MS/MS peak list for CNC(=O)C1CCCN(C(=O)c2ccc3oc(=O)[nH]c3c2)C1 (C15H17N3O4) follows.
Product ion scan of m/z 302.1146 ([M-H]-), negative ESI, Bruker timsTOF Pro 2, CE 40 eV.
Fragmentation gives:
x=133.0163, RelativeIntensity=72
x=134.0243, RelativeIntensity=40
x=147.0331, RelativeIntensity=23
x=159.0199, RelativeIntensity=12
x=173.0327, RelativeIntensity=16
x=189.0312, RelativeIntensity=19
x=271.0740, RelativeIntensity=14
x=302.1124, RelativeIntensity=100
CCS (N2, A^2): 178.3
